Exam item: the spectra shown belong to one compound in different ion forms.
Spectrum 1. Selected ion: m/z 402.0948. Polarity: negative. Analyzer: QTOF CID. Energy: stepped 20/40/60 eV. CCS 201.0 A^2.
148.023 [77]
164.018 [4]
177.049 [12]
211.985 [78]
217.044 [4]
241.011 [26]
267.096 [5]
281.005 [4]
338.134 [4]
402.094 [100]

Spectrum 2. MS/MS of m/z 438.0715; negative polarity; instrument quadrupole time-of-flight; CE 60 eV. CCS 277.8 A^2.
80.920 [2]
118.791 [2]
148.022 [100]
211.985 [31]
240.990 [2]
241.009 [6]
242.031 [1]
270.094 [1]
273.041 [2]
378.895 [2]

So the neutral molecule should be 403.1021 from 402.0948 as [M-H]-, 403.1021 from 438.0715 as [M+Cl]-.
{"formula": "C19H21N3O3S2", "fragments": "from the [M+Cl]- precursor, 211.985 C8H6NO2S2-, 148.022 C8H6NS-", "smiles": "Cc1ccc(C)c(NC(=O)CN(C)S(=O)(=O)c2ccc3nc(C)sc3c2)c1"}
